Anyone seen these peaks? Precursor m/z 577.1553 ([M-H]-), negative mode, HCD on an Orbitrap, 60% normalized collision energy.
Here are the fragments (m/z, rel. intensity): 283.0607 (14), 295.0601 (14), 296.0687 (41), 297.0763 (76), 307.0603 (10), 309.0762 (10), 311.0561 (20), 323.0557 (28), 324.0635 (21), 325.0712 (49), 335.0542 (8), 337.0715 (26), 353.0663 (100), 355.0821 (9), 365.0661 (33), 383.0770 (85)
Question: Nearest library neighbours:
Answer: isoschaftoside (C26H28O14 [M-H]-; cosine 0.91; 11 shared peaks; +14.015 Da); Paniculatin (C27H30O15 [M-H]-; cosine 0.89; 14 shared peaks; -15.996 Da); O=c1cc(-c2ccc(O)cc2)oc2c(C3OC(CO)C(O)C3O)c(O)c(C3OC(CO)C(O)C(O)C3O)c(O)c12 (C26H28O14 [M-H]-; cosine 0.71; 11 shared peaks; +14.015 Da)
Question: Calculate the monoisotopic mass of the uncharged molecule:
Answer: 578.1636
Question: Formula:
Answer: C27H30O14
Question: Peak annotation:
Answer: 383.0770 C20H15O8-, 365.0661 C20H13O7-, 353.0663 C19H13O7-, 337.0715 C19H13O6-, 325.0712 C18H13O6-, 323.0557 C18H11O6-, 297.0763 C17H13O5-, 296.0687 C17H12O5-
Question: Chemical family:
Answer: Phenylpropanoids and polyketides > Flavonoids
Question: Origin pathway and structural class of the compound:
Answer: Shikimates and Phenylpropanoids / Flavonoids
Question: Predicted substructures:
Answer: phenol, alcohol, benzene ring
Question: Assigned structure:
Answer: CC1OC(c2c(O)c(C3OC(CO)C(O)C(O)C3O)c3oc(-c4ccc(O)cc4)cc(=O)c3c2O)C(O)C(O)C1O
Question: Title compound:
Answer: Isoviolanthin
Question: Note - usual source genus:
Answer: Angiopteris
